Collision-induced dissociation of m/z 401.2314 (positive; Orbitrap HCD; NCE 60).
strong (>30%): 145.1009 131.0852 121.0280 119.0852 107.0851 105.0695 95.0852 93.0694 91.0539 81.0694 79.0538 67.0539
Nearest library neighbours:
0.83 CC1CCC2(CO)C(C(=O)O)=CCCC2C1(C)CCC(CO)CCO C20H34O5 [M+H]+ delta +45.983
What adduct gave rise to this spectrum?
[M+H]+
Give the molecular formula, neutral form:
C24H32O5
Parent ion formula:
C24H33O5+
Key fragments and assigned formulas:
107.0851 C8H11+; 105.0695 C8H9+; 93.0694 C7H9+; 81.0694 C6H9+; 79.0538 C6H7+
What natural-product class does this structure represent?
Terpenoids / Steroids / Bufadienolides
Identify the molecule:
Desacetylcinobufagin
Structure, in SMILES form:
C1C(O)CCC2(C)C1CCC1C2CCC2(C)C(c3ccc(=O)oc3)C(O)C3OC132
